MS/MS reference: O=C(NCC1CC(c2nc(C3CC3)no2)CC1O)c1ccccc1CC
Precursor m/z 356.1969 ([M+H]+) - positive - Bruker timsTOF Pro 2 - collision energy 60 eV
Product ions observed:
105.070 (999), 133.065 (546), 79.054 (410), 77.039 (369), 103.055 (349), 115.055 (195), 91.054 (136)
Ion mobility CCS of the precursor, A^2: 188.1
